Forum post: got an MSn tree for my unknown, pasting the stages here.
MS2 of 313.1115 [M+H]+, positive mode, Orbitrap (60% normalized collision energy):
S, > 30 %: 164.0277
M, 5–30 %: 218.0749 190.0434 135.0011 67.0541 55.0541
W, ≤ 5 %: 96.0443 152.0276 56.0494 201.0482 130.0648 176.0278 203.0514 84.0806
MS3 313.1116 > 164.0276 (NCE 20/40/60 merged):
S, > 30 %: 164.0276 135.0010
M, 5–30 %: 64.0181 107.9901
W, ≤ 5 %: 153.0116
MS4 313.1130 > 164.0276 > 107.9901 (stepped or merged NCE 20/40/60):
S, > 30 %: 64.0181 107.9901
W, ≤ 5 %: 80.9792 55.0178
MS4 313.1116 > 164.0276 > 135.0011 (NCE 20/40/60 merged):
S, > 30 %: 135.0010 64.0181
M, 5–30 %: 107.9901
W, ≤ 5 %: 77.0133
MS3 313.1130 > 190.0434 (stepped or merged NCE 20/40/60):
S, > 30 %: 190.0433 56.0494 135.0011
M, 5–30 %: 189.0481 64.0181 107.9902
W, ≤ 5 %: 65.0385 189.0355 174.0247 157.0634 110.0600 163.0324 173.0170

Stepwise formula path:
C16H17N4OS+ -(C9H11NO)-> C7H6N3S+ -(C2H4N2)-> C5H2NS+
C16H17N4OS+ -(C9H11NO)-> C7H6N3S+ -(CH3N)-> C6H3N2S+
C16H17N4OS+ -(C7H9NO)-> C9H8N3S+
{"formula": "C16H16N4OS", "smiles": "c1ccnc(OCC2CCN(c3ncnc4sccc34)C2)c1"}
